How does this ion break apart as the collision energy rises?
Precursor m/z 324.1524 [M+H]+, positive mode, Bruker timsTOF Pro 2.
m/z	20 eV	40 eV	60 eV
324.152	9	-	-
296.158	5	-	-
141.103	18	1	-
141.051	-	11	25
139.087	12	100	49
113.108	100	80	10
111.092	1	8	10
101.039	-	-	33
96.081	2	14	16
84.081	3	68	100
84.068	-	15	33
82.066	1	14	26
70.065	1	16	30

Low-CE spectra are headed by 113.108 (C6H13N2+); high-CE spectra are headed by 84.081 (C5H10N+).
What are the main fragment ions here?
141.103 C7H13N2O+; 141.051 C8H7F2+; 139.087 C7H11N2O+; 113.108 C6H13N2+; 101.039 C8H5+; 96.081 C6H10N+; 84.081 C5H10N+; 84.068 C4H8N2+
Assigned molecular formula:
C16H19F2N3O2
What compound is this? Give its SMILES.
O=C(NCCc1cccc(F)c1F)N1CCN(C2CC2)C(=O)C1
Assigned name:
4-cyclopropyl-N-[2-(2,3-difluorophenyl)ethyl]-3-oxopiperazine-1-carboxamide
